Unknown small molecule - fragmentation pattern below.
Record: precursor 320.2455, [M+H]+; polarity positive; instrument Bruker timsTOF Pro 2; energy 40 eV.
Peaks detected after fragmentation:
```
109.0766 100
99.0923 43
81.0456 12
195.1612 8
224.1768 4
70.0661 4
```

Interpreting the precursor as [M+H]+ gives M = 320.2455 - 1.0073, i.e. 319.2382 Da.
10 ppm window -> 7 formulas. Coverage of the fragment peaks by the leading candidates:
C14H30FN5O2 -0.4 ppm, 41%
C15H34N3O2P -2.0 ppm, 41%
C17H29N5O +3.2 ppm, 100%
Highest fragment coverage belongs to C17H29N5O, which deviates by +3.2 ppm and has RDBE 6.
Explained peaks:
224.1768 C12H22N3O+, loss of C5H8N2
195.1612 C10H19N4+, loss of C7H11NO
109.0766 C6H9N2+, loss of C11H21N3O
99.0923 C5H11N2+, loss of C12H19N3O
81.0456 C4H5N2+, loss of C13H25N3O
Suggested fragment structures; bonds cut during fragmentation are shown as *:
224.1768 *CN1CCN(C(=O)NC2CCCCC2)CC1
195.1612 *N1CCN(Cc2nccn2CC)CC1
109.0766 *Cc1nccn1CC
99.0923 *CN1CCN(*)CC1
The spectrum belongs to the C17H29N5O compound CCn1ccnc1CN1CCN(C(=O)NC2CCCCC2)CC1.
